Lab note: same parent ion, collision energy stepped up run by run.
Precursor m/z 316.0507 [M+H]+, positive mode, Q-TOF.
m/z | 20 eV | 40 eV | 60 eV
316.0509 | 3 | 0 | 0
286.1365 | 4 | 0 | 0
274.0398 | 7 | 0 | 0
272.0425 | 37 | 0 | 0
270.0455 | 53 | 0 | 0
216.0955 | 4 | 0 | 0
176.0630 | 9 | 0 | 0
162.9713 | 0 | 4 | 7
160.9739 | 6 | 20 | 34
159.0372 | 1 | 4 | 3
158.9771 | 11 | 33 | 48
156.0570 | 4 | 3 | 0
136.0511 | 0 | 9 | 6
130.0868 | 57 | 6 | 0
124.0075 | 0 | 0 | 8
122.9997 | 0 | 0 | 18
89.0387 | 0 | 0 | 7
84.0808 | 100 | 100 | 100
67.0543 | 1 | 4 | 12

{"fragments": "270.0455 C13H14Cl2NO+; 158.9771 C7H5Cl2+; 130.0868 C6H12NO2+; 122.9997 C7H4Cl+; 84.0808 C5H10N+; 67.0543 C5H7+", "formula": "C14H15Cl2NO3", "name": "1-[2-(3,4-dichlorophenyl)acetamido]cyclopentane-1-carboxylic acid", "smiles": "O=C(Cc1ccc(Cl)c(Cl)c1)NC1(C(=O)O)CCCC1"}
